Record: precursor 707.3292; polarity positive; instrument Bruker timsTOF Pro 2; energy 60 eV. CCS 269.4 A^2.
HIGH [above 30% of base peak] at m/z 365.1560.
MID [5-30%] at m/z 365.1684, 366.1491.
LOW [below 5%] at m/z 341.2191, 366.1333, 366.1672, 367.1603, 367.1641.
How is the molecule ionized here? [2M+Na]+
State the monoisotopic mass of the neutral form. 342.1692
Formula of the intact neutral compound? C18H22N4O3
